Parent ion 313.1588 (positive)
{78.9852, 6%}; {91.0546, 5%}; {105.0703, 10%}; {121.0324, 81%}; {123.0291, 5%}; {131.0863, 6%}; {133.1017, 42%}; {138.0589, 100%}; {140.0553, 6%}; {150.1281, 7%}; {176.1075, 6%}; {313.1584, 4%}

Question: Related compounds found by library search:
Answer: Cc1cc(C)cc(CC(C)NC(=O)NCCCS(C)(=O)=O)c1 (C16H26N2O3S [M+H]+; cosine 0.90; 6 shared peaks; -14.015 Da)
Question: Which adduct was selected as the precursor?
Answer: [M+H]+
Question: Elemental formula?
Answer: C15H24N2O3S
Question: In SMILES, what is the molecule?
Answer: Cc1cc(C)cc(CCNC(=O)NCCCS(C)(=O)=O)c1
Question: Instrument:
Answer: Bruker timsTOF Pro 2
Question: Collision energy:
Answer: 20/40/60 eV combined
Question: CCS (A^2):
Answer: 168.4
